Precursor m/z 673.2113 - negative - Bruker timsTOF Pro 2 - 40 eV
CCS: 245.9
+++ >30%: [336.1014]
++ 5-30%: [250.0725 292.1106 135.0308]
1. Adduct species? [2M-H]-
2. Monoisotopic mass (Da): 337.1096
3. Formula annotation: C15H19N3O4S
